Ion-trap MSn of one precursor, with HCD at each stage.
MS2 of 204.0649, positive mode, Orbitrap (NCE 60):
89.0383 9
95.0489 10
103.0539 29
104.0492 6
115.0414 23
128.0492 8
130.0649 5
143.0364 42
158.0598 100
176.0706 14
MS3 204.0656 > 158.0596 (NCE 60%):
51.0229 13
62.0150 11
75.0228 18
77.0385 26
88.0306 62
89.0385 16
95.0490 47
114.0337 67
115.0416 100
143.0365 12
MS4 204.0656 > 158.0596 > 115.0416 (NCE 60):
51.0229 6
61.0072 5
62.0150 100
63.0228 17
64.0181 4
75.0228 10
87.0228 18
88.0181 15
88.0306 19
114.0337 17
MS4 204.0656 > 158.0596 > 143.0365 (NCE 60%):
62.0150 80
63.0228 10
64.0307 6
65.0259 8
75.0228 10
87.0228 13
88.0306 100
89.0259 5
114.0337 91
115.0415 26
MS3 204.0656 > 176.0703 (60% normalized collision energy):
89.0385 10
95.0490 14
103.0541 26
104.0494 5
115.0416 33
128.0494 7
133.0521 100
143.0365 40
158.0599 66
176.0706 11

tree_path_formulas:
C11H10NO3+ -(CH2O2)-> C10H8NO+ -(C2H3O)-> C8H5N+
C11H10NO3+ -(CH2O2)-> C10H8NO+ -(CH3)-> C9H5NO+
C11H10NO3+ -(CO)-> C10H10NO2+
Question: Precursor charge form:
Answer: [M+H]+
Question: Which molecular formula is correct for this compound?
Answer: C11H9NO3
Question: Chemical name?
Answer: 6-methoxyquinoline-2-carboxylic Acid
Question: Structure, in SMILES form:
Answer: COc1ccc2nc(C(=O)O)ccc2c1
